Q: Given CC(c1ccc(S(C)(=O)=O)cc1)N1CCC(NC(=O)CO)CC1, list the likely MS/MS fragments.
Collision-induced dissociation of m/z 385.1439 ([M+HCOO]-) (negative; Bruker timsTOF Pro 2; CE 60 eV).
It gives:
**HIGH** 160.0772, 167.0178 [C8H7O2S-], 168.0256 [C8H8O2S-], 208.0441 [C10H10NO2S-]
**MID** 78.9874 [CH3O2S-], 144.0818 [C10H10N-], 155.0184 [C7H7O2S-], 166.0132, 183.0496 [C9H11O2S-], 194.0290 [C9H8NO2S-], 209.0532, 224.0748 [C11H14NO2S-]
